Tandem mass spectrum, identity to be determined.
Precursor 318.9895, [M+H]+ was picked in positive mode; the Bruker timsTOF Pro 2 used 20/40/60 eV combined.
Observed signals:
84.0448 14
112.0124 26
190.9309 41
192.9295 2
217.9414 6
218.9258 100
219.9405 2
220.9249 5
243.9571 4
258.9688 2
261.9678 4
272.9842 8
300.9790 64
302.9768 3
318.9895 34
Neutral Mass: 317.9815
Precursor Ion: C11H10BrF2N2O2+
Fragments: 300.9790 C11H8BrF2N2O+; 218.9258 C7H2BrF2O+; 190.9309 C6H2BrF2+
Neutral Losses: H2O (water) to 300.9790
Formula: C11H9BrF2N2O2
Rdbe: 7
Groups: amide, lactam, benzene ring, aryl fluoride, aryl bromide
Smiles: O=C(NC1CCNC1=O)c1cc(F)cc(Br)c1F
